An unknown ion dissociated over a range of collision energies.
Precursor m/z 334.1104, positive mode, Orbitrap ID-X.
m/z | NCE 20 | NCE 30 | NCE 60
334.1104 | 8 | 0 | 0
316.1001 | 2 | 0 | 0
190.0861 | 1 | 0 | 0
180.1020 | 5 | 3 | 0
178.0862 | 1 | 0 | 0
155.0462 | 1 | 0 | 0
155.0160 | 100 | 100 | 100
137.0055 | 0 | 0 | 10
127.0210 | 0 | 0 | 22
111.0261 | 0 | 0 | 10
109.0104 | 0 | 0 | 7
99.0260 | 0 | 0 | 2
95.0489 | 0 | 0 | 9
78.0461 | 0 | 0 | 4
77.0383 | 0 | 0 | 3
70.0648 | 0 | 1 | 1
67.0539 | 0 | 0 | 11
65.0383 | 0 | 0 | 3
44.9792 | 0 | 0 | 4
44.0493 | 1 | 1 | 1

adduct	[M+H]+
fragments	155.0160 C7H7O2S+, 127.0210 C6H7OS+, 111.0261 C6H7S+, 67.0539 C5H7+
formula	C17H19NO4S
smiles	Cc1sc(C(=O)O)cc1CN(C)CC1COc2ccccc2O1
